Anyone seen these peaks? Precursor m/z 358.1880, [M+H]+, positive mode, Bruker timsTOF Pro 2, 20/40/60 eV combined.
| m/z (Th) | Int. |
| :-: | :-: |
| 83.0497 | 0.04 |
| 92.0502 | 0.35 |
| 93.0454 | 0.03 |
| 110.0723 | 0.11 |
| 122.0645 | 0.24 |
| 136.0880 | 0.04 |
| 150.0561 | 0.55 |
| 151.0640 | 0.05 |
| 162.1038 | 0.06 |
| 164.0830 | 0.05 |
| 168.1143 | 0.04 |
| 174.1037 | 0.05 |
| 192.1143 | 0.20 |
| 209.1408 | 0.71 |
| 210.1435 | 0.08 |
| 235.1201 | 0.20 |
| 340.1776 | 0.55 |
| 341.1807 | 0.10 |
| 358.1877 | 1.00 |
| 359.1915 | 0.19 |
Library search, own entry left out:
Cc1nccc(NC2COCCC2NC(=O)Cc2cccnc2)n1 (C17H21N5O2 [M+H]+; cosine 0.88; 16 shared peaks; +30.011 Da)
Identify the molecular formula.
C18H23N5O3
Structure, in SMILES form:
COc1cccnc1CC(=O)NC1CCOCC1Nc1ccnc(C)n1
